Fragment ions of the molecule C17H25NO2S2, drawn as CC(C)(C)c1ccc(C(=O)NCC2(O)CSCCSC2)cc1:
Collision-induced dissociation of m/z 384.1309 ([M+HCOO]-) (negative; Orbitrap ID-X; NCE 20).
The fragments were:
INTENSE: 44.9979 338.1256 [C17H24NO2S2-]
MODERATE: 278.1222 [C15H20NO2S-]
FAINT: 316.1206 320.1149 [C17H22NOS2-]
